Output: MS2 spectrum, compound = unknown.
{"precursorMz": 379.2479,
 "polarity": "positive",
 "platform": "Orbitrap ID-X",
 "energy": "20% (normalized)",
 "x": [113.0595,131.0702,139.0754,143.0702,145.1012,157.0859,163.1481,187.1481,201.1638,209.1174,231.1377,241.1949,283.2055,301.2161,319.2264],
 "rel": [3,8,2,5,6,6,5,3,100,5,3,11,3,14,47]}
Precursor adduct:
[M+H]+
Which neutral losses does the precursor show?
C2H4O2 (acetic acid) to 319.2264
Molecular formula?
C22H34O5
Compound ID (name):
17-Acetoxygrindelic acid
Which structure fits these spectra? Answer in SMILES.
CC(=O)OCC1=CCC2C(C)(C)CCCC2(C)C12CCC(C)(CC(=O)O)O2
List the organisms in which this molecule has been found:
Grindelia hirsutula, Grindelia camporum, Grindelia stricta, Grindelia squarrosa and 2 more
